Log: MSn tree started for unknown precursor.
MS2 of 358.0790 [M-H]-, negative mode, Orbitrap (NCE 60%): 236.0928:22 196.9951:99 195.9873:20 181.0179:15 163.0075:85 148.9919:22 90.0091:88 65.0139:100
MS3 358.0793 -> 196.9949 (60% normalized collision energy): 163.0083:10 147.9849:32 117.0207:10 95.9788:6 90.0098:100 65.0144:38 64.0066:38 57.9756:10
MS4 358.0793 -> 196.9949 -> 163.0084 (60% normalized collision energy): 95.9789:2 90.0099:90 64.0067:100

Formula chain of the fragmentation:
C16H16N5OS2- -(C10H11NO)-> C6H5N4S2- -(H2S)-> C6H3N4S-
Suggest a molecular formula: C16H17N5OS2
Proper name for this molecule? 2-{[2-amino-5-cyano-6-(methylsulfanyl)-4-pyrimidinyl]sulfanyl}-N-(2,6-dimethylphenyl)acetamide
Please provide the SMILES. CSc1nc(N)nc(SCC(=O)Nc2c(C)cccc2C)c1C#N
